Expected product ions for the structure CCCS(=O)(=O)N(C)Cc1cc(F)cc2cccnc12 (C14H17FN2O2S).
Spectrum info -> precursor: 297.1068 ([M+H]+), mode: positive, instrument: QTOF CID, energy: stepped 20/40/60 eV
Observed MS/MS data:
297.1072 16
160.0565 100
159.0486 4
140.0501 7
134.0415 5
133.0455 12
